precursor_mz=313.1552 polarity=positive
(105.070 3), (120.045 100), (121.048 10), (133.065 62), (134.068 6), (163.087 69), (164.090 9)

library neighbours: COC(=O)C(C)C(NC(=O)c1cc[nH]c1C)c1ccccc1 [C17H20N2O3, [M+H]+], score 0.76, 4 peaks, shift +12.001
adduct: [M+H]+
neutral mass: 312.1474
formula: C18H20N2O3
precursor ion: C18H21N2O3+
groups: amide; alcohol; benzene ring
smiles: Cc1ccc(C)c(C(=O)Nc2ccc(C(=O)NCCO)cc2)c1
instrument: Bruker timsTOF Pro 2
collision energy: 20 eV
ccs: 180.7
